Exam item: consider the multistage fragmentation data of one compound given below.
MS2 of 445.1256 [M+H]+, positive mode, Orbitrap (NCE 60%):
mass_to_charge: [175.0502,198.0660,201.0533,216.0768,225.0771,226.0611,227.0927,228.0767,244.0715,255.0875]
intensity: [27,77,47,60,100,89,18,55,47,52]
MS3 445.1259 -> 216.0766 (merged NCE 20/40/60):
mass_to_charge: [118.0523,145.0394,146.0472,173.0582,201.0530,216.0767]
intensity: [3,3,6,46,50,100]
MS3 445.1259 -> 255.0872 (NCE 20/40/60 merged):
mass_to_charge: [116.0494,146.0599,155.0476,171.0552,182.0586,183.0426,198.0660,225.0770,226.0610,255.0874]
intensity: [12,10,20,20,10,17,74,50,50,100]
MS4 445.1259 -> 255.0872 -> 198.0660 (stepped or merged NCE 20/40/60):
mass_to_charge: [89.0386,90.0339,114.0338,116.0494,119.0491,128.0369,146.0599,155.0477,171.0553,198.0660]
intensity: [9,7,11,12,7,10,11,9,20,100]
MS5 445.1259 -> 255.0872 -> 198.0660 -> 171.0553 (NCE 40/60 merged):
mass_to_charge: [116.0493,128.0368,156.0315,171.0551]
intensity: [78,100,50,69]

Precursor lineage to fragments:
C22H17N6O5+ -(C9H6N2O3)-> C13H11N4O2+
- Which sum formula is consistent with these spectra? C22H16N6O5
- SMILES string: COc1ccc(-n2ncc3c(=O)n(Cc4nc(-c5ccc6c(c5)OCO6)no4)cnc32)cc1
